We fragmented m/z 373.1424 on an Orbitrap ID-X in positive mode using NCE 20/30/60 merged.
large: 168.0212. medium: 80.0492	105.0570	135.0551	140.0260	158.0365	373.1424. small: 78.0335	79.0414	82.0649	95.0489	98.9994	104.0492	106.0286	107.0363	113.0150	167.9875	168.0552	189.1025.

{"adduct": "[M+H]+", "formula": "C19H21ClN4O2", "smiles": "CNc1ccc(Cl)c(C(=O)NC2CCN(C(=O)c3ccncc3)CC2)c1"}
